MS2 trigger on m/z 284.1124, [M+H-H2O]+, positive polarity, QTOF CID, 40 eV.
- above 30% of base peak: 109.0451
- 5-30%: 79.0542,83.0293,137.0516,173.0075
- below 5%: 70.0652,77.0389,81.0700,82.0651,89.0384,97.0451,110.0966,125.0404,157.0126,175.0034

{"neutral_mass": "301.1148", "fragments": "173.0075 C7H6FO2S+, 137.0516 C4H11NO2S+, 110.0966 C7H12N+, 109.0451 C7H6F+, 79.0542 C6H7+", "diagnostic_ions": "109.0451 = fluorobenzyl; 77.0389 = phenyl", "formula": "C14H20FNO3S", "smiles": "Cc1ccc(F)c(S(=O)(=O)N(C)CC2(O)CCCC2)c1"}
